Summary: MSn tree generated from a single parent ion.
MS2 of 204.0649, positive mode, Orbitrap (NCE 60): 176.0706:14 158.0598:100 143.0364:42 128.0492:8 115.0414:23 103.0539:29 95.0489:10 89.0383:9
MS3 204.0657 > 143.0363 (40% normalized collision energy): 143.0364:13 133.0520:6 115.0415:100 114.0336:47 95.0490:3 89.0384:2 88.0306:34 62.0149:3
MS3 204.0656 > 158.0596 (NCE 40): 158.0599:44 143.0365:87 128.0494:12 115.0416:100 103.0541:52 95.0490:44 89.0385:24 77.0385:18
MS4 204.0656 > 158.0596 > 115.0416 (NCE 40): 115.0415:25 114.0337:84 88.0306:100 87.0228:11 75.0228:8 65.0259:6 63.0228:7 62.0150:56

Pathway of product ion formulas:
C11H10NO3+ -(C2H5O2)-> C9H5NO+
C11H10NO3+ -(CH2O2)-> C10H8NO+ -(C2H3O)-> C8H5N+
{"adduct": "[M+H]+", "formula": "C11H9NO3", "smiles": "COc1ccc2nc(C(=O)O)ccc2c1"}
